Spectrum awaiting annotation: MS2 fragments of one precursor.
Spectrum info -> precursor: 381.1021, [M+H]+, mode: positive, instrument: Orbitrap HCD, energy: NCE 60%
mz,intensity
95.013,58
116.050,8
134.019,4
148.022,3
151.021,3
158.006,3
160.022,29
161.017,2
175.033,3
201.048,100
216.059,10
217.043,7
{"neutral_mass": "380.0943", "precursor_ion": "C19H17N4O3S+", "fragments": "216.059 C11H10N3S+; 160.022 C9H6NS+; 95.013 C5H3O2+", "formula": "C19H16N4O3S", "rdbe": "14", "groups": "amide, benzene ring, furan, thiazole", "smiles": "Cc1nc(-c2ccc(-c3noc(C(C)NC(=O)c4ccco4)n3)cc2)cs1", "name": "N-(1-{3-[4-(2-METHYL-1,3-THIAZOL-4-YL)PHENYL]-1,2,4-OXADIAZOL-5-YL}ETHYL)FURAN-2-CARBOXAMIDE"}
